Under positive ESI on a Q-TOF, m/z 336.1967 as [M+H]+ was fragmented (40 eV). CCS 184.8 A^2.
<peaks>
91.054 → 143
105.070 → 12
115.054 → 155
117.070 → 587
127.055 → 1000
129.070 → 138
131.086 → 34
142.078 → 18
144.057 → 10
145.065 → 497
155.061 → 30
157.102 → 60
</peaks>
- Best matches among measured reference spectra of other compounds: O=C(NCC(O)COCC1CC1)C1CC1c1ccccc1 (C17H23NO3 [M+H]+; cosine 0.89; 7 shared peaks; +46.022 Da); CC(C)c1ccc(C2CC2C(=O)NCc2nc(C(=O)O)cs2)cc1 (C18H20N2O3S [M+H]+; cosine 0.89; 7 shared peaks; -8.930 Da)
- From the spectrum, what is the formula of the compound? C22H25NO2
- Fragment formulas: 145.065 C10H9O+; 127.055 C10H7+; 117.070 C9H9+; 115.054 C9H7+; 91.054 C7H7+
- Putative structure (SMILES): O=C(NCC1(c2ccccc2)CCOCC1)C1CC1c1ccccc1
